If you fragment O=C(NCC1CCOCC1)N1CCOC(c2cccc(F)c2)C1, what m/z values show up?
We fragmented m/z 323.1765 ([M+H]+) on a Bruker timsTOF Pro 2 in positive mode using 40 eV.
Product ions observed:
Abundant (above 30% of base peak):
182.098, 164.087
Less abundant (5-30%):
208.077, 180.083, 162.072, 149.064, 147.061, 138.072, 137.064, 136.056, 135.056, 123.061, 118.065, 109.045, 103.054
